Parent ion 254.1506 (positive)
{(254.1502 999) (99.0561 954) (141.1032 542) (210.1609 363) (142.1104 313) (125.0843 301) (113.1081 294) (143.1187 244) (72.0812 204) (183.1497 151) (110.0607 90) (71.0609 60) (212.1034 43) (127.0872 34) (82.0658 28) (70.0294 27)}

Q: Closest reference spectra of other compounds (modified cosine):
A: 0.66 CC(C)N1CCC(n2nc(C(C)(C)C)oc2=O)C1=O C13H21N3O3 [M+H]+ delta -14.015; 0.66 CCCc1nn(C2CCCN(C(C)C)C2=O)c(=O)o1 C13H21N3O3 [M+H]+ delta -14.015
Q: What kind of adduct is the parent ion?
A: [M+H]+
Q: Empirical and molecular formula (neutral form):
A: C12H19N3O3
Q: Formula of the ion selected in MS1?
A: C12H20N3O3+
Q: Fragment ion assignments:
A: 210.1609 C11H20N3O+, 142.1104 C7H14N2O+, 141.1032 C7H13N2O+, 125.0843 C7H11NO+, 99.0561 C4H7N2O+
Q: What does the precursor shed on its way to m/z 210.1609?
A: CO2
Q: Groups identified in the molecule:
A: lactam
Q: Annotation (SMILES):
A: CCCc1nn(C2CCN(C(C)C)C2=O)c(=O)o1
Q: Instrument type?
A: Bruker timsTOF Pro 2
Q: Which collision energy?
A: stepped 20/40/60 eV
Q: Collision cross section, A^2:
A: 157.0
